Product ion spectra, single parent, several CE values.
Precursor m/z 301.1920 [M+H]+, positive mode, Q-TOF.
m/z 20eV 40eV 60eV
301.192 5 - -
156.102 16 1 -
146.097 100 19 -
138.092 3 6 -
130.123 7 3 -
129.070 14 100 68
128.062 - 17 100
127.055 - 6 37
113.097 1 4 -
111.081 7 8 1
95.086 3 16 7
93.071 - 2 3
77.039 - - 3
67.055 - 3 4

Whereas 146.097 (C10H12N+) is the most intense fragment under gentle conditions, 128.062 (C10H8+) prevails under harsh ones.
Question: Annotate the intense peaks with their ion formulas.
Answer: 156.102 C8H14NO2+; 146.097 C10H12N+; 129.070 C10H9+; 128.062 C10H8+; 127.055 C10H7+; 95.086 C7H11+
Question: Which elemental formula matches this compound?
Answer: C18H24N2O2
Question: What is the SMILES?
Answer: O=C(NCCC1CCCCO1)NC1C2Cc3ccccc3C21
